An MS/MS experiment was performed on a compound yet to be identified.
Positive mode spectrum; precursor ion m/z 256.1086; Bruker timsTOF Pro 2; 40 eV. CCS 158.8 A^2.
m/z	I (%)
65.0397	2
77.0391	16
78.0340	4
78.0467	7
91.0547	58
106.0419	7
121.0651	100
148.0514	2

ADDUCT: [M+H]+
FORMULA: C14H13N3O2
SMILES: COc1cccc(Cn2nc3ccccn3c2=O)c1
